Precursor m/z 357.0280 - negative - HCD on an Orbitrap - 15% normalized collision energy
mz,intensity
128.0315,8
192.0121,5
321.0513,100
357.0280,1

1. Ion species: [M+Cl]-
2. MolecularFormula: C15H12F2N2O2S
3. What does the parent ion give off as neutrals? ClH (hydrogen chloride) to 321.0513
4. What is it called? N-(1,3-benzodioxol-5-ylmethyl)-N'-(3,5-difluorophenyl)thiourea
5. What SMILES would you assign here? Fc1cc(F)cc(NC(=S)NCc2ccc3c(c2)OCO3)c1
